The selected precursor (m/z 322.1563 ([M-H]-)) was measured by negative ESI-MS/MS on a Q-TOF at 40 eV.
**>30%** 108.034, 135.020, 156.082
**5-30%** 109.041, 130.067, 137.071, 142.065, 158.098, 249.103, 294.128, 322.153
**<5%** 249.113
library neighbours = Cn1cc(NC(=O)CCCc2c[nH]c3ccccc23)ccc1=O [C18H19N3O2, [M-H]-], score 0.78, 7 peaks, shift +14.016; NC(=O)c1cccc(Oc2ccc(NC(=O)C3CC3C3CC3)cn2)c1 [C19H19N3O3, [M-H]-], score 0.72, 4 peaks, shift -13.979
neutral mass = 323.1634
candidate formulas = C19H21N3O2 (+0.6 ppm), C12H21N9S (-1.5 ppm), C16H22FN3O3 (-2.9 ppm), C13H26ClN3O4 (+7.4 ppm); 29 CHNOPSFCl formulas within 10 ppm
formula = C19H21N3O2
fragments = 158.098 C11H12N-, 156.082 C11H10N-, 142.065 C10H8N-, 137.071 C7H9N2O-, 135.020 C6H3N2O2-, 130.067 C9H8N-, 109.041 C5H5N2O-, 108.034 C5H4N2O-
rdbe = 11
smiles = CCn1cc(NC(=O)CCc2cn(C)c3ccccc23)ccc1=O
